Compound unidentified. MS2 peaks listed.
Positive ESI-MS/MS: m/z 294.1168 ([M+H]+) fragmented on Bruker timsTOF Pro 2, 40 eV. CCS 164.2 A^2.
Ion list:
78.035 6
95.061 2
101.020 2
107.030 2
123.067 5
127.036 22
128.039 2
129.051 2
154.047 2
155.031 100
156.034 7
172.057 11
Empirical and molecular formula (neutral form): C13H13F2N5O. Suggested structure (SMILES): Cc1cc(F)c(C(=O)NC(c2nn[nH]n2)C2CC2)cc1F.
